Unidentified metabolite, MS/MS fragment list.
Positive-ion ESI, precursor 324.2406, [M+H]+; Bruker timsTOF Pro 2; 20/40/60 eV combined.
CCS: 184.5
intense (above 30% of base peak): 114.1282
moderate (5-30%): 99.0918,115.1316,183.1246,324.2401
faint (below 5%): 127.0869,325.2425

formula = C16H29N5O2
smiles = CNC(CC(C)(C)C)C(=O)N1CCN(Cc2nc(C)no2)CC1
